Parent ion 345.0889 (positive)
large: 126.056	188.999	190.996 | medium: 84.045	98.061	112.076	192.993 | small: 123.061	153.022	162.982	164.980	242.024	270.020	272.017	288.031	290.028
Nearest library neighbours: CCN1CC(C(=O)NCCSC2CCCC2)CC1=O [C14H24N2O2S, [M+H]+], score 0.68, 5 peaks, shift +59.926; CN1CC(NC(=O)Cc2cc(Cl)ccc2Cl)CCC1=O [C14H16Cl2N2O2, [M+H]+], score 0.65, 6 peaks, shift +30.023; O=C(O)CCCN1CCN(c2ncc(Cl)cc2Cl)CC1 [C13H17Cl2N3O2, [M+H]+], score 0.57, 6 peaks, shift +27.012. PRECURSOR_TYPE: [M+H]+. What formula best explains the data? C14H18Cl2N4O2. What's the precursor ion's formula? C14H19Cl2N4O2+. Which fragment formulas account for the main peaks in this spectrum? 270.020 C11H10Cl2N3O+, 188.999 C7H7Cl2N2+, 162.982 C5H5Cl2N2+, 126.056 C6H8NO2+, 112.076 C6H10NO+, 98.061 C5H8NO+, 84.045 C4H6NO+. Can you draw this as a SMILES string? CCN1CC(C(=O)NCCNc2ncc(Cl)cc2Cl)CC1=O. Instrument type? Bruker timsTOF Pro 2. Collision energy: 40 eV. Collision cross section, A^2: 180.8.
